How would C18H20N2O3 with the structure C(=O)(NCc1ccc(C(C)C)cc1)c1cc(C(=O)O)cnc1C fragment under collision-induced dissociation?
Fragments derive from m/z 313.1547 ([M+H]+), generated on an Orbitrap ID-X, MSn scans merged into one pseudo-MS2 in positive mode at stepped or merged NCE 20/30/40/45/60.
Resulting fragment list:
peakList = [(51.0229, 23), (53.0386, 26), (65.0385, 31), (67.0178, 34), (79.0542, 24), (80.0494, 38), (91.0541, 33), (105.0699, 100), (108.0443, 40), (136.0392, 76), (164.0342, 39), (166.0499, 85)]
